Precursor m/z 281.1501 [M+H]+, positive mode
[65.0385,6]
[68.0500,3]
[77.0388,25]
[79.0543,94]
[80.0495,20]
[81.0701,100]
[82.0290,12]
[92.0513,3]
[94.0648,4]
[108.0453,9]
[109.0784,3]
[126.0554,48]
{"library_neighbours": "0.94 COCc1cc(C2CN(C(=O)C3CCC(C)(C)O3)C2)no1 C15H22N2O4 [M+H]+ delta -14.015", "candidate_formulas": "C14H26ClFS (+0.2 ppm), C14H20N2O4 (+1.8 ppm), C12H25FN2S2 (-5.3 ppm); 18 CHNOPSFCl formulas within 10 ppm", "formula": "C14H20N2O4", "smiles": "C1C(c2cc(CO)on2)CN1C(=O)C1CCC(C)(C)O1", "instrument": "Bruker timsTOF Pro 2", "collision_energy": "60 eV", "ccs": "168.2"}
